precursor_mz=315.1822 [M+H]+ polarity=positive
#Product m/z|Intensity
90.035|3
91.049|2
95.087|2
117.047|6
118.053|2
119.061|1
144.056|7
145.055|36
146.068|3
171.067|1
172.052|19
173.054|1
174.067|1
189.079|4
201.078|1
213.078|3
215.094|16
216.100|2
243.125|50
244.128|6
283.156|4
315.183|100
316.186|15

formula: C17H22N4O2
fragments: 243.125 C13H15N4O+; 215.094 C11H11N4O+; 189.079 C9H9N4O+; 172.052 C9H6N3O+; 144.056 C8H6N3+
groups: amide; methoxy; benzene ring
smiles: COC1(C)CC(NC(=O)c2cccc(-n3cncn3)c2)C1(C)C
name: N-(3-methoxy-2,2,3-trimethylcyclobutyl)-3-(1H-1,2,4-triazol-1-yl)benzamide
instrument: Bruker timsTOF Pro 2
collision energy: stepped 20/40/60 eV
ccs: 192.9
